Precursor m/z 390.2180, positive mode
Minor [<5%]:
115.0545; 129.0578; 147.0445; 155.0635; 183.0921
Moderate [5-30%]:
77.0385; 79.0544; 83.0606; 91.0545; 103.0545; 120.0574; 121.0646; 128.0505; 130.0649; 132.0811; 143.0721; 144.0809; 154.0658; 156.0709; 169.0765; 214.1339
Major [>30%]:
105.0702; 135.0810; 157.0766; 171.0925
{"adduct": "[M+H]+", "candidate_formulas": "C24H27N3O2 (+1.0 ppm), C18H33Cl2N5 (-1.5 ppm), C13H30ClF2N7O2 (-2.7 ppm), C12H31N5O9 (-3.7 ppm), C12H33ClN7O3P (+9.3 ppm); 62 CHNOPSFCl formulas within 10 ppm", "formula": "C24H27N3O2", "precursor_ion": "C24H28N3O2+", "fragments": "214.1339 C13H16N3+; 171.0925 C11H11N2+; 169.0765 C11H9N2+; 157.0766 C10H9N2+; 135.0810 C9H11O+; 105.0702 C8H9+; 103.0545 C8H7+; 79.0544 C6H7+", "diagnostic_ions": "77.0385 = phenyl", "smiles": "COc1ccccc1C(C)CC(=O)N1CCN(c2cncc3ccccc23)CC1", "instrument": "Bruker timsTOF Pro 2", "collision_energy": "60 eV", "ccs": "187.2"}
